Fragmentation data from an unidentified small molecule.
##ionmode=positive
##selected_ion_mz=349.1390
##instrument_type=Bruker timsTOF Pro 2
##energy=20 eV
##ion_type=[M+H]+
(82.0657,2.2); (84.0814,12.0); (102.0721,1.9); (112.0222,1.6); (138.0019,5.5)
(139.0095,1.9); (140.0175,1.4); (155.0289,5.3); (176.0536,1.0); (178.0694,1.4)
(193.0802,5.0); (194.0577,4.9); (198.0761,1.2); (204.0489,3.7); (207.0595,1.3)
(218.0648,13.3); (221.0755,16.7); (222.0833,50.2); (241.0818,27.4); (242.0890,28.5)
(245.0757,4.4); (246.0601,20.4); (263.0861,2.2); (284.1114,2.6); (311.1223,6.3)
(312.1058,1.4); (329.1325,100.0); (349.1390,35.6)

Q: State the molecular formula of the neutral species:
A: C18H21FN2O2S
Q: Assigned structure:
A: Cc1ccc(OCc2nc(CC(=O)NCC3(CF)CC3)cs2)cc1
